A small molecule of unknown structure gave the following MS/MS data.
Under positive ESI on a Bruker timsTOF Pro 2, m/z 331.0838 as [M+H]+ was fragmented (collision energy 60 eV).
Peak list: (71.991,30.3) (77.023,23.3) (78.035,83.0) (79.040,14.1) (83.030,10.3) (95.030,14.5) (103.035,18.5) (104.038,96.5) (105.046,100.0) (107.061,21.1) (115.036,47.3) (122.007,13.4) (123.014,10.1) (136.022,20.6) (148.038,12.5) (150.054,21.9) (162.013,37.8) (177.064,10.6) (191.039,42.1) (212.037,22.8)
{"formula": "C13H13F3N4OS", "smiles": "OC1(C(F)(F)F)CCN(c2nnc(-c3ccccn3)s2)CC1"}
